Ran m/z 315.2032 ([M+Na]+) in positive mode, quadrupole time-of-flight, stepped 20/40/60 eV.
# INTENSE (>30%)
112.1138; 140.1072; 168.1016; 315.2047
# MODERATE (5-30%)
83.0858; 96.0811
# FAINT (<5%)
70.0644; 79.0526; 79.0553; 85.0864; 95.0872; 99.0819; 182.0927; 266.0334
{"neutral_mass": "292.2151", "precursor_ion": "C17H28N2NaO2+", "diagnostic_ions": "70.0644 = pyrrolinium (proline/pyrrolidine immonium)", "formula": "C17H28N2O2", "rdbe": "5", "groups": "urea, piperidine, pyrrolidine", "smiles": "O=C(NC1CCOC2(CCCCC2)C1)N1CC2CCC1C2"}
